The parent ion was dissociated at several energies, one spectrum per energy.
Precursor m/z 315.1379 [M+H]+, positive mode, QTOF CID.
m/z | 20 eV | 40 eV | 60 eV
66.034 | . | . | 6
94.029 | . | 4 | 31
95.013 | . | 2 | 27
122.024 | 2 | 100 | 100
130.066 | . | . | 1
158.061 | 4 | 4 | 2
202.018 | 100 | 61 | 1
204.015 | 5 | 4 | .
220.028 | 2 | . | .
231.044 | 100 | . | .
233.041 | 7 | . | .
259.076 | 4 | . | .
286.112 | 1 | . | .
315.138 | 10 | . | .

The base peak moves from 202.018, C7H8NO4S+, at the lowest energy to 122.024, C6H4NO2+, at the highest.
Fragments	231.044 C8H11N2O4S+, 202.018 C7H8NO4S+, 122.024 C6H4NO2+, 95.013 C5H3O2+, 94.029 C5H4NO+
Formula	C14H22N2O4S
Name	N-{[5-(2,2,3,3-tetramethylazetidine-1-carbonyl)furan-2-yl]methyl}methanesulfonamide
Smiles	c1cc(C(=O)N2CC(C)(C)C2(C)C)oc1CNS(C)(=O)=O
